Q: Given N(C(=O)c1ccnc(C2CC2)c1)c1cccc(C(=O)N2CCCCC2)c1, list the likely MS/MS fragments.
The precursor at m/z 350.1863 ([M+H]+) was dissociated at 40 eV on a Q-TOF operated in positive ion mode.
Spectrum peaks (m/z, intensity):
strong (above 30% of base peak): m/z 237.103 [C15H13N2O+], 265.098 [C16H13N2O2+]
medium (5-30%): m/z 146.061 [C9H8NO+], 209.108 [C14H13N2+], 221.072 [C14H9N2O+]
weak (below 5%): m/z 118.066 [C8H8N+], 119.073 [C8H9N+], 144.045 [C9H6NO+], 209.073 [C13H9N2O+], 210.092, 219.092 [C15H11N2+], 235.087 [C15H11N2O+]
CCS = 185.0
